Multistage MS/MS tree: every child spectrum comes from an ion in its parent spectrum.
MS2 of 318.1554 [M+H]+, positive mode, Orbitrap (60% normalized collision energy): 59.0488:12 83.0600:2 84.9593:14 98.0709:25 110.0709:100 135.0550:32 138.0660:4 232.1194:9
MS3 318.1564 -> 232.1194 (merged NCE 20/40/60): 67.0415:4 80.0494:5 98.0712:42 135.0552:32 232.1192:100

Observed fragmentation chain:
C15H20N5O3+ -(C4H6O2)-> C11H14N5O+
Determine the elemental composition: C15H19N5O3
SMILES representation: CCOCC(=O)Nc1cc(C)nn1-c1nc(=O)c2c([nH]1)CCC2
